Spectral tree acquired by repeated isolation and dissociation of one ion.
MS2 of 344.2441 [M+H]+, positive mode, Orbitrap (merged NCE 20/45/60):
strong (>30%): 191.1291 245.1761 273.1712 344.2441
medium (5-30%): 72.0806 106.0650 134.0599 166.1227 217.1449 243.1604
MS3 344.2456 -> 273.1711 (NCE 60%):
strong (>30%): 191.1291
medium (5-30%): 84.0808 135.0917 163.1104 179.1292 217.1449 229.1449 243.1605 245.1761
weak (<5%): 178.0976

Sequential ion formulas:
C19H30N5O+ -(C4H9N)-> C15H21N4O+
{"formula": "C19H29N5O", "smiles": "O=C(C1CCN(c2cc(N3CCCCC3)ncn2)CC1)N1CCCC1"}
